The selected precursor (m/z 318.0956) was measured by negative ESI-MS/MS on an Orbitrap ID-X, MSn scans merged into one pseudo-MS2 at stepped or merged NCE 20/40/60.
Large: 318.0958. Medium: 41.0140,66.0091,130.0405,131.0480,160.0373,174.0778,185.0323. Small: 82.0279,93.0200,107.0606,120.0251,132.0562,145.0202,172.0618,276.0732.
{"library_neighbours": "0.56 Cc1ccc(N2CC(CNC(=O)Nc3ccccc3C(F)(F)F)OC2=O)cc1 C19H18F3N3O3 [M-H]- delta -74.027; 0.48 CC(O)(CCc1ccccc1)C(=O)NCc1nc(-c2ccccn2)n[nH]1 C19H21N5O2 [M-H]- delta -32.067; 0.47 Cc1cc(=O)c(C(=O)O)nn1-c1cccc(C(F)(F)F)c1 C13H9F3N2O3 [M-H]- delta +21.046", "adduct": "[M-H]-", "formula": "C15H12F3N5", "rdbe": "11", "smiles": "FC(F)(F)c1cccc(Nc2c3c(nc4ncnn24)CCC3)c1"}
